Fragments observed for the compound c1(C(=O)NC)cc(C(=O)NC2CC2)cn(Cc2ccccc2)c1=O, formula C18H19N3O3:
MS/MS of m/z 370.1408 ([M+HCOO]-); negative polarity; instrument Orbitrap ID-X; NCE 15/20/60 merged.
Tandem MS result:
| mz | height | assignment |
| :--- | :--- | :--- |
| 41.998 | 5 | CNO- |
| 44.998 | 73 |  |
| 182.060 | 3 | C12H8NO- |
| 184.076 | 13 | C12H10NO- |
| 204.041 | 4 | C9H6N3O3- |
| 241.098 | 6 | C14H13N2O2- |
| 267.113 | 3 | C16H15N2O2- |
| 324.134 | 100 | C18H18N3O3- |
